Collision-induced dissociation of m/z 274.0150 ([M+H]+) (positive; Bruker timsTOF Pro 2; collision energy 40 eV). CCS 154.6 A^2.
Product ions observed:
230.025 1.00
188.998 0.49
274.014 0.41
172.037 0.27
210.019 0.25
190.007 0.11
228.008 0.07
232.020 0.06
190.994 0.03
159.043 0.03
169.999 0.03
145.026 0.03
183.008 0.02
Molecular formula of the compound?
C11H6F3NO2S
Notes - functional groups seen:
carboxylic acid; benzene ring; thiazole; trifluoromethyl
Annotated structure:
O=C(O)c1cnc(-c2ccc(C(F)(F)F)cc2)s1
